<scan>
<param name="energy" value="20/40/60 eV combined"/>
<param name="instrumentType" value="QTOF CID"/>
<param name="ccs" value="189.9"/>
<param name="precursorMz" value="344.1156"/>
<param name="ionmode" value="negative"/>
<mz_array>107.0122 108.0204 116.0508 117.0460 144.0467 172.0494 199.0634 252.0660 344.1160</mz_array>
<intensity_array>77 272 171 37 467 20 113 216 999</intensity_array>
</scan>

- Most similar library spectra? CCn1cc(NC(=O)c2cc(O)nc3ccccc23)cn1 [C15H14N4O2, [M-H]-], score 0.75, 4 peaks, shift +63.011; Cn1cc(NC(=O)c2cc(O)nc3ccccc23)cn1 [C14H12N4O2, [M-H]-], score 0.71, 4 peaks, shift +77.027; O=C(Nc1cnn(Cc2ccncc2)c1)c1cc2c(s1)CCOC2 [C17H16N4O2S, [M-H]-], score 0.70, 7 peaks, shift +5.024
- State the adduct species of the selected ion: [M-H]-
- Computed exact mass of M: 345.1226
- Identify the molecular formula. C19H15N5O2
- Putative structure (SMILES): O=C(Nc1cnn(Cc2ccncc2)c1)c1cc(O)nc2ccccc12
